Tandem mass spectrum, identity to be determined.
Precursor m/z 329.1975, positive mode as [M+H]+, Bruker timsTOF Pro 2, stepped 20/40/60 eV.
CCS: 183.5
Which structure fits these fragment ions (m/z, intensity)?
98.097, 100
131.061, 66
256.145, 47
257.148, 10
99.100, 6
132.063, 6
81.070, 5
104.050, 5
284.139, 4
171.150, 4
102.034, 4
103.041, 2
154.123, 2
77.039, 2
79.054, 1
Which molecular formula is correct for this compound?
C18H24N4O2
Q: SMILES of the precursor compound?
CCNC(=O)C1(NC(=O)CNc2ccc(C#N)cc2)CCCCC1
